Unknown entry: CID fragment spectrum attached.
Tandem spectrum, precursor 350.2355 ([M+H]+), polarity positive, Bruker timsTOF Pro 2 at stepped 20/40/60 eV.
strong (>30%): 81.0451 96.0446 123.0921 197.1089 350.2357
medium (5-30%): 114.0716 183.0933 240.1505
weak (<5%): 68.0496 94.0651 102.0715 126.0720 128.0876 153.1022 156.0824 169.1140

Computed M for [M+H]+: 350.2355 - 1.0073 = 349.2282
Mass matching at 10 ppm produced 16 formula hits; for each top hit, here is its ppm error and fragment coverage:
C20H32ClN3 -0.7 ppm, 75%
C18H28FN5O +1.2 ppm, 96%
C15H29F2N5O2 -2.0 ppm, 65%
C16H33FN3O2P -3.5 ppm, 65%
C21H27N5 +4.5 ppm, 75%
C21H27N5 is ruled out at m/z 114.0716, a fragment that C18H28FN5O explains as C6H9FN+.
Best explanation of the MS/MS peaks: C18H28FN5O (+1.2 ppm, RDBE 7).
Going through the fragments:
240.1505 C12H19FN3O+, loss of C6H10N2
197.1089 C10H14FN2O+, loss of C8H15N3
183.0933 C9H12FN2O+, loss of C9H17N3
123.0921 C7H11N2+, loss of C11H18FN3O
114.0716 C6H9FN+, loss of C12H20N4O
96.0446 C5H6NO+, loss of C13H23FN4
81.0451 C4H5N2+, loss of C14H24FN3O
Which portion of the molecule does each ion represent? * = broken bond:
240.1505 *CN(C)CC1CC(F)CN1Cc1cc(C)no1
197.1089 *CC1CC(F)CN1Cc1cc(C)no1
183.0933 *C1CC(F)CN1Cc1cc(C)no1
123.0921 *Cc1nccn1C(C)C
The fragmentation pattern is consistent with C1C(F)CC(CN(C)Cc2nccn2C(C)C)N1Cc1cc(C)no1, formula C18H28FN5O.
